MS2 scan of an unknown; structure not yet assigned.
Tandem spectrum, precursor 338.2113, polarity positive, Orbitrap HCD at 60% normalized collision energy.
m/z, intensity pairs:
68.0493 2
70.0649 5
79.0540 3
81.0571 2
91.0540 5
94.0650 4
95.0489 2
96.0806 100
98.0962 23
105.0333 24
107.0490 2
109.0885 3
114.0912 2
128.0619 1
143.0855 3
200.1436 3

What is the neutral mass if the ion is [M+H]+? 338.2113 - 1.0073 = 337.2040 Da.
Formula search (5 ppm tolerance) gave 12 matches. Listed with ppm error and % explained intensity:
C22H27NO2 -0.5 ppm, 100%
C17H28ClN5 +2.1 ppm, 84%
C15H27N7S -2.5 ppm, 84%
C19H28FNO3 -3.9 ppm, 100%
C15H24FN7O +4.1 ppm, 100%
Candidate C22H27NO2 preferred (-0.5 ppm, RDBE 10); candidates such as C19H28FNO3 achieve the same coverage only with more heteroatom kinds.
Top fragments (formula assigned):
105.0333 C7H5O+, loss of C15H23NO; benzoyl
98.0962 C6H12N+, loss of C16H16O2
96.0806 C6H10N+, loss of C16H18O2
94.0650 C6H8N+, loss of C16H20O2
91.0540 C7H7+, loss of C15H21NO2; benzyl/tropylium
79.0540 C6H7+, loss of C16H21NO2
70.0649 C4H8N+, loss of C18H20O2
Q: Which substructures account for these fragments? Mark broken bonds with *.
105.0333 *C(=O)c1ccccc1
98.0962 *C1CCCC(*)N1C
96.0806 *C1CCCC(*)N1C
94.0650 *C1CCCC(*)N1C
Annotated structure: lobeline (C22H27NO2), c1ccccc1C(O)CC1CCCC(CC(=O)c2ccccc2)N1C
Natural-product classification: Alkaloids; Lysine alkaloids
